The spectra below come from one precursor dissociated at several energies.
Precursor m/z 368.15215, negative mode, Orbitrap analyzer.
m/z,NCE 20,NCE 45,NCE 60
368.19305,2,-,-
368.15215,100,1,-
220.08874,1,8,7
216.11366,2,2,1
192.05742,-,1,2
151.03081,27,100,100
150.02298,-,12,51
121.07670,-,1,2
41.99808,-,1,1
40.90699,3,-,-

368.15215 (C19H19FN5O2-) rules the low-energy spectrum, and 151.03081 (C7H4FN2O-) rules the high-energy one.
adduct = [M-H]-
fragments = 151.03081 C7H4FN2O-
formula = C19H20FN5O2
smiles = O=C(c1n[nH]c2c1CCCC2)N1CCC(Nc2nc3c(F)cccc3o2)C1
